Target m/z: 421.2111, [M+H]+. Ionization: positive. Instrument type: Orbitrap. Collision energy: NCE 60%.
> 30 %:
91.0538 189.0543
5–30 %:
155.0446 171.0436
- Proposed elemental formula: C25H28N2O4
- Can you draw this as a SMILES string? CC1=C(C(=O)OC2CCCC2C)C(c2ccccc2OCc2ccccc2)NC(=O)N1
